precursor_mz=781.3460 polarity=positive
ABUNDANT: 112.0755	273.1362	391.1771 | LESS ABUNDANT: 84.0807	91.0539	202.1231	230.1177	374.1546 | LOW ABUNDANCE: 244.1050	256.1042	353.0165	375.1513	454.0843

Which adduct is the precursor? [2M+H]+
Mass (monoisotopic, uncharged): 390.1692
Which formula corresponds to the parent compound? C22H22N4O3
Precursor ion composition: C44H45N8O6+
Identify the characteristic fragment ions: 91.0539 = benzyl/tropylium; 84.0807 = tetrahydropyridinium (piperidine type)
Please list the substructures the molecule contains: amide, benzene ring, piperidine
Structure, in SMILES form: NC(=O)c1ccc(-c2noc(C3CCCN(C(=O)Cc4ccccc4)C3)n2)cc1
MS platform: Bruker timsTOF Pro 2
CE: 60 eV
CCS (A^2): 265.4
